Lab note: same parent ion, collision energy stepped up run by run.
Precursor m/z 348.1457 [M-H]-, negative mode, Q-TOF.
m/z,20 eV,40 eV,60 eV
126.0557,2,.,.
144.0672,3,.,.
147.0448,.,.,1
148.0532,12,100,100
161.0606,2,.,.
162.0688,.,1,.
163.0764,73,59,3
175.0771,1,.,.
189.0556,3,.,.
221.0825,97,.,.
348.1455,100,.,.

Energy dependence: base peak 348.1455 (C18H22NO6-) at low CE -> 148.0532 (C9H8O2-) at high CE.
1. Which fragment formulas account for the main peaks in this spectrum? 221.0825 C12H13O4-; 163.0764 C10H11O2-; 148.0532 C9H8O2-
2. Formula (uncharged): C18H23NO6
3. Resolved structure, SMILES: CC=Cc1ccc(OCC(=O)N2CCOC(CC(=O)O)C2)c(OC)c1
